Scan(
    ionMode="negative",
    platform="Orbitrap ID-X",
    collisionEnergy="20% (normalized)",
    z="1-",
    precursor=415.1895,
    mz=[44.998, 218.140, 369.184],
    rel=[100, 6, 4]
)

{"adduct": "[M+HCOO]-", "candidate_formulas": "C11H27FN8O3S (+0.6 ppm), C19H23FN6O (-1.2 ppm), C17H32ClFO5 (-2.5 ppm), C18H30N2O4S (-3.6 ppm), C21H32ClFS (+4.2 ppm); 31 CHNOPSFCl formulas within 5 ppm", "formula": "C19H23FN6O", "precursor_ion": "C20H24FN6O3-", "name": "N-[(3-FLUOROPHENYL)METHYL]-4-{3-METHYL-2H,3H-IMIDAZO[1,2-C]PYRIMIDIN-7-YL}PIPERAZINE-1-CARBOXAMIDE", "smiles": "CC1CN=C2C=C(N3CCN(C(=O)NCc4cccc(F)c4)CC3)N=CN21"}
